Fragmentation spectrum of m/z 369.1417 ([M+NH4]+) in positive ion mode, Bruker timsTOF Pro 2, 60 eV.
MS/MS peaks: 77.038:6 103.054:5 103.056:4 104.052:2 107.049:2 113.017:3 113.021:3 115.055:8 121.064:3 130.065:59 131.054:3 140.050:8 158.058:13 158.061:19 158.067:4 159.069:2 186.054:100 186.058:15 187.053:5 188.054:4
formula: C18H16F3NO3
smiles: O=C1C2C3C=CC(C3)C2C(=O)N1c1cccc(COCC(F)(F)F)c1
name: 4-{3-[(2,2,2-trifluoroethoxy)methyl]phenyl}-4-azatricyclo[5.2.1.0,2,6]dec-8-ene-3,5-dione
